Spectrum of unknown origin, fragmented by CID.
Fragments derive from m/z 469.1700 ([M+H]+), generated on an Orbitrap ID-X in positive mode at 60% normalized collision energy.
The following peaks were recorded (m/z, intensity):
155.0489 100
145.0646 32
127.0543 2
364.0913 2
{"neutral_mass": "468.1620", "formula": "C27H24N4O2S", "rdbe": "18", "class": "Benzenoids > Naphthalenes > Naphthalenecarboxylic acids and derivatives", "smiles": "O=C(Nc1ccccc1-c1cn2c(CN3CCC(O)C3)csc2n1)c1ccc2ccccc2c1"}
